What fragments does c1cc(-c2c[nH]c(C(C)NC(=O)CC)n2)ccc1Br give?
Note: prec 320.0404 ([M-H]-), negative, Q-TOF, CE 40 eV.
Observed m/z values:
strong (>30%): 72.046 [C3H6NO-] 78.919 [Br-] 246.988 [C11H8BrN2-]
medium (5-30%): 264.014 [C11H11BrN3-]
